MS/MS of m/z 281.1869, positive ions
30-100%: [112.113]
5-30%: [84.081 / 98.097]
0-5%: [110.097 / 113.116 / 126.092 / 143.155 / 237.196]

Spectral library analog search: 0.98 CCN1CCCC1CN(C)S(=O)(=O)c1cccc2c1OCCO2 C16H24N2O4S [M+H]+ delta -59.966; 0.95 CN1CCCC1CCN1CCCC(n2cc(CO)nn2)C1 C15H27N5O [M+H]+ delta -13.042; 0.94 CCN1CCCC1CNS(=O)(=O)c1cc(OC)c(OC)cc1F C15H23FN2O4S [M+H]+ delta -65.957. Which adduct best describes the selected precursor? [M+H]+. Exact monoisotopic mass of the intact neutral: 280.1787. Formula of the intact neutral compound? C15H24N2O3. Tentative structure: CCN1CCCC1CN(C)C(=O)C1(C(=O)O)CC=CC1. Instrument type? Bruker timsTOF Pro 2. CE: 40 eV. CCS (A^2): 160.8.
